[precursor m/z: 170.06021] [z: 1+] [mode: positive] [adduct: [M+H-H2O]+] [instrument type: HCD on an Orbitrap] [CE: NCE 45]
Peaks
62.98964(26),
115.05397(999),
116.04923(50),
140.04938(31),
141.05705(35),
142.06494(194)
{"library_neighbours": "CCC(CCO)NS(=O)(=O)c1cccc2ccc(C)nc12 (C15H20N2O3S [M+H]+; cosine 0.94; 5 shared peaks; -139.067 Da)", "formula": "C11H9NO2", "fragments": "142.06494 C10H8N+; 141.05705 C10H7N+; 140.04938 C10H6N+", "neutral_losses": "CO (carbon monoxide) to 142.06494, CH2O (formaldehyde) to 140.04938", "name": "2-methylquinoline-8-carboxylic Acid", "smiles": "Cc1ccc2cccc(C(=O)O)c2n1"}
